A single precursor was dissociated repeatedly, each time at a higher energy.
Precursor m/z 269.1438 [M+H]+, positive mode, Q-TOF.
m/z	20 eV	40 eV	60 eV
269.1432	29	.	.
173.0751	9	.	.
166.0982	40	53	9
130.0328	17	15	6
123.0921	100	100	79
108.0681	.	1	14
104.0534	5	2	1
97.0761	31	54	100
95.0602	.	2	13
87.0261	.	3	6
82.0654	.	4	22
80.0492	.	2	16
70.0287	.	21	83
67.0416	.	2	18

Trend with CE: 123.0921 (C7H11N2+) dominant early, 97.0761 (C5H9N2+) dominant late.
Molecular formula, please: C12H20N4OS. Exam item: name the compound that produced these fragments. N-[1-(1,3-dimethyl-1H-pyrazol-4-yl)ethyl]thiomorpholine-4-carboxamide. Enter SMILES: Cc1nn(C)cc1C(C)NC(=O)N1CCSCC1.
